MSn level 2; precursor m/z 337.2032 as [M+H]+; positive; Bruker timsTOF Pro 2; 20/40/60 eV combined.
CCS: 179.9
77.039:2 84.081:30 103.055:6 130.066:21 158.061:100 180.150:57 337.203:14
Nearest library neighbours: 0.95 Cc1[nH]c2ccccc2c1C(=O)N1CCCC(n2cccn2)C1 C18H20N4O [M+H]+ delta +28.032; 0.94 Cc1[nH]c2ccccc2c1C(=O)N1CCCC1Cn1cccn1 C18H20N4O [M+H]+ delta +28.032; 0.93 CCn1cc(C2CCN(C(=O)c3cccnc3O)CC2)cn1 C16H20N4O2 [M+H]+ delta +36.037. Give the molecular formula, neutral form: C20H24N4O. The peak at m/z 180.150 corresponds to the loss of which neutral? C10H7NO. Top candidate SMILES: C1CCC(n2nc(C)cc2C)CN1C(=O)c1c(C)[nH]c2ccccc12. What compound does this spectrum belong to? 3-[3-(3,5-dimethyl-1H-pyrazol-1-yl)piperidine-1-carbonyl]-2-methyl-1H-indole.
